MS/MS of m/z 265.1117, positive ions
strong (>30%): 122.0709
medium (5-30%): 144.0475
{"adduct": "[M]+", "formula": "C12H17N4OS+", "class": "Pyrimidines and pyrimidine derivatives", "np_class": "Alkaloids > Nicotinic acid alkaloids", "smiles": "C(c1cnc(C)nc1N)[n+]1csc(CCO)c1C", "name": "thiamine", "instrument": "Orbitrap ID-X", "collision_energy": "NCE 20"}
